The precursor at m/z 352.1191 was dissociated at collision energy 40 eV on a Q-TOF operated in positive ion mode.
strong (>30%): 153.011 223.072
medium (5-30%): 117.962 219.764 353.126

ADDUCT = [M+Na]+
NEUTRAL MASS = 329.1295
FORMULA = C18H20ClN3O
FRAGMENTS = 223.072 C11H10N3NaO+
SMILES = Cn1cc(C(=O)N2CCCC3(CC3)C2)c(-c2ccccc2Cl)n1
